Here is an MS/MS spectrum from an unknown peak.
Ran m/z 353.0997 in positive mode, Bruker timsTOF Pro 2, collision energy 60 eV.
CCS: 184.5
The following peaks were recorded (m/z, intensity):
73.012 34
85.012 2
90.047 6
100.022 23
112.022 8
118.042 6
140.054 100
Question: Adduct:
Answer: [M+H]+
Question: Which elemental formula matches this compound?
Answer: C16H20N2O3S2
Question: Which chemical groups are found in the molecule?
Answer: amide, benzene ring, thiazole
Question: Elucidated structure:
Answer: Cc1cnc(C(C)(C)NC(=O)c2cccc(CS(C)(=O)=O)c2)s1
Question: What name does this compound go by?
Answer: 3-(methanesulfonylmethyl)-N-[2-(5-methyl-1,3-thiazol-2-yl)propan-2-yl]benzamide
